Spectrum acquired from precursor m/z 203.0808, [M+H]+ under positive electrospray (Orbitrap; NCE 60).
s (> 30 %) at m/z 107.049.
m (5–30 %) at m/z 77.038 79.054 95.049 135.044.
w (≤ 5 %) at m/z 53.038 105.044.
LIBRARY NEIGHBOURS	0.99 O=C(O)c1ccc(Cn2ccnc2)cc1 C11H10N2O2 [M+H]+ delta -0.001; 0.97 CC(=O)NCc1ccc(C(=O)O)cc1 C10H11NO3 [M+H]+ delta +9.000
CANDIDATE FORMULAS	C8H14ClF3 (-0.4 ppm), C6H11ClN6 (+0.7 ppm), C6H10F4N2O (+3.0 ppm), C11H10N2O2 (-3.5 ppm)
FORMULA	C11H10N2O2
SMILES	Cc1nc2ccc(C(=O)O)cc2nc1C
